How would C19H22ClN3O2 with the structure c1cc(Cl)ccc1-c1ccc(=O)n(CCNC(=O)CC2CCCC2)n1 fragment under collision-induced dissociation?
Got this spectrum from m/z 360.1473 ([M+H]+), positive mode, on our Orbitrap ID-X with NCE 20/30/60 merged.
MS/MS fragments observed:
55.054:0.16 <C4H7+>
83.085:0.17 <C6H11+>
111.080:0.02 <C7H11O+>
154.122:0.29 <C9H16NO+>
205.053:0.03 <C11H10ClN2+>
207.032:0.03 <C10H8ClN2O+>
233.048:1.00 <C12H10ClN2O+>
250.074:0.67 <C12H13ClN3O+>
360.147:0.22 <C19H23ClN3O2+>
